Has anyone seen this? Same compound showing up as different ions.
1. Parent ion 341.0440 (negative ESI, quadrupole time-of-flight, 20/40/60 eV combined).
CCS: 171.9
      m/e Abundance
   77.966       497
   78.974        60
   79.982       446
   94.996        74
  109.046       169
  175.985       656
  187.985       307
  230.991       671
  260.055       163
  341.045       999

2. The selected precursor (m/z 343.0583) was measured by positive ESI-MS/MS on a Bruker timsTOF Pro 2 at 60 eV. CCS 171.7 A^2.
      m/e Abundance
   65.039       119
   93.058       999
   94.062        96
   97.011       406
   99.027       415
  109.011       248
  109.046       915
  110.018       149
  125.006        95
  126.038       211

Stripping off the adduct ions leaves 342.0513 from 341.0440 as [M-H]-, 342.0510 from 343.0583 as [M+H]+.
Formula	C14H15FN2O3S2
Fragments	from the [M-H]- precursor, 230.991 C7H7N2O3S2-, 187.985 C6H6NO2S2-, 175.985 C5H6NO2S2-, 79.982 H2NO2S-, 77.966 NO2S-
Smiles	s1c(CCNC(=O)Cc2cccc(F)c2)ccc1S(N)(=O)=O
Name	2-(3-fluorophenyl)-N-[2-(5-sulfamoylthiophen-2-yl)ethyl]acetamide
